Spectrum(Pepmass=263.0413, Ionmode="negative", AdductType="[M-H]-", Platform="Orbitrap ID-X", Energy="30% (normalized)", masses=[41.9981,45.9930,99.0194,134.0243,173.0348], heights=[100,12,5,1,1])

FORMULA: C10H8N4O5
SMILES: O=C1CN(N=CC=Cc2ccc([N+](=O)[O-])o2)C(=O)N1
NAME: Furagin
